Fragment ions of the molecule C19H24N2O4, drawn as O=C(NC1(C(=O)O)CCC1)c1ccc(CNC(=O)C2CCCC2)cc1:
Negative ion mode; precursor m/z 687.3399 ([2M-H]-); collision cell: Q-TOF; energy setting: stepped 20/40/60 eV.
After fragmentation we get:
202.123 ... 6
271.145 ... 17
299.176 ... 9
315.134 ... 3
343.167 ... 100
CCS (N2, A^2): 265.0
